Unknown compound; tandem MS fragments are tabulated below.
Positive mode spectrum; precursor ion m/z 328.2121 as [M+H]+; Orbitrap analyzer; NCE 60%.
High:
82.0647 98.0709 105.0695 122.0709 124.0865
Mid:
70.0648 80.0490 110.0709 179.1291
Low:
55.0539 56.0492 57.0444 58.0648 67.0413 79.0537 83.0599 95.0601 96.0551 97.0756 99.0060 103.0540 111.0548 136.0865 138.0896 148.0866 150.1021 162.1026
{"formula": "C18H25N5O", "groups": "amide, tertiary amine, aniline nitrogen, benzene ring, piperazine, imidazole", "smiles": "Cc1ccc(CNC(=O)CN2CCN(c3nccn3C)CC2)cc1"}
